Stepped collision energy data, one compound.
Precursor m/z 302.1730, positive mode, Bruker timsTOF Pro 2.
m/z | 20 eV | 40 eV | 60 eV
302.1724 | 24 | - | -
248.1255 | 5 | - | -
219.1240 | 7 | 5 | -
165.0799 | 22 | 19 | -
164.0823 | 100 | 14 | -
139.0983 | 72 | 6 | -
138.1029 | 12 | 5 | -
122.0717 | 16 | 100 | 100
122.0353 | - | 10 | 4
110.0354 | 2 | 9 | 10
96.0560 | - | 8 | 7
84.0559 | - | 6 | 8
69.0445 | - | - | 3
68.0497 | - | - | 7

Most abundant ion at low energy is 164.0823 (C8H10N3O+); at high energy it is 122.0717 (C6H8N3+).
Question: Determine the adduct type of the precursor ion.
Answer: [M+H]+
Question: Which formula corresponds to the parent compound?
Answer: C14H19N7O
Question: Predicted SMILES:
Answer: O=C(Nc1ccnn1C1CCC1)NC1CCCn2ncnc21
Question: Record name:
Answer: 1-(1-cyclobutyl-1H-pyrazol-5-yl)-3-{5H,6H,7H,8H-[1,2,4]triazolo[1,5-a]pyridin-8-yl}urea
